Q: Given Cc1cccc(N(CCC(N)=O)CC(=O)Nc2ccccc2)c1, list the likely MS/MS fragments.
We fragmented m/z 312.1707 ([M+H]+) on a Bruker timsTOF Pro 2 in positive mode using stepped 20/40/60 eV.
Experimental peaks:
ProductMz	abundance
312.171	10
295.145	2
253.134	100
202.087	2
191.118	79
174.092	8
162.092	10
120.081	94
106.066	83
93.070	2
91.055	8
79.055	5
77.039	8
72.045	2
